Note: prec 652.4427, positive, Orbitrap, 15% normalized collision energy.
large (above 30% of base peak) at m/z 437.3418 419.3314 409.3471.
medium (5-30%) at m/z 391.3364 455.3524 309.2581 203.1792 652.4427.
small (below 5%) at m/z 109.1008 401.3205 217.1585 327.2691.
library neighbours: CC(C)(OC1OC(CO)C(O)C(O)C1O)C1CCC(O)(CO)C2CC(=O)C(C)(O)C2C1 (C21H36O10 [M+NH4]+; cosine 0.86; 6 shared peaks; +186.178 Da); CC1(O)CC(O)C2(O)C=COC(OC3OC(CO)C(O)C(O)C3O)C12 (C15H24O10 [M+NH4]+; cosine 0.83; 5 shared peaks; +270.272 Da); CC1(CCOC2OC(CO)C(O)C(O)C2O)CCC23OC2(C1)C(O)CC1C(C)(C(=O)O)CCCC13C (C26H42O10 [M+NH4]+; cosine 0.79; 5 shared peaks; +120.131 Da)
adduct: [M+NH4]+
neutral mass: 634.4081
formula: C36H58O9
precursor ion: C36H62NO9+
fragments: 455.3524 C30H47O3+, 437.3418 C30H45O2+, 419.3314 C30H43O+, 409.3471 C29H45O+, 391.3364 C29H43+, 309.2581 C23H33+, 203.1792 C15H23+, 109.1008 C8H13+
class: Lipids and lipid-like molecules > Steroids and steroid derivatives > Cucurbitacins
smiles: CC(CC=CC(C)(C)O)C1CCC2(C)C3C(OC4OC(CO)C(O)C(O)C4O)C=C4C(CCC(O)C4(C)C)C3(C=O)CCC12C
name: Momordicoside L
reported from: Momordica charantia
